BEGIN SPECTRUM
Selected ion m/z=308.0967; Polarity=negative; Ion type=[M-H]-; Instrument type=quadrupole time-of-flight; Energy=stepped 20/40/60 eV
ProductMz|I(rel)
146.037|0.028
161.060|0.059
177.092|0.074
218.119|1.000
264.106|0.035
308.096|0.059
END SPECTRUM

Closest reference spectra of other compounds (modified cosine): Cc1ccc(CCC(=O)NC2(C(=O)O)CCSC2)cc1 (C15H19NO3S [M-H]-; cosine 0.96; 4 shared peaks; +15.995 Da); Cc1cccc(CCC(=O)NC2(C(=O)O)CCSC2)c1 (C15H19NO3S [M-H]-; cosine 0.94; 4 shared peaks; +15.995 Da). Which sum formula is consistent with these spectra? C15H19NO4S. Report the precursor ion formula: C15H18NO4S-. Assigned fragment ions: 264.106 C14H18NO2S-, 218.119 C13H16NO2-, 161.060 C10H9O2-. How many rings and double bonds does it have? 7. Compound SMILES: C(=O)(O)C1(NC(=O)CCc2cccc(OC)c2)CCSC1.
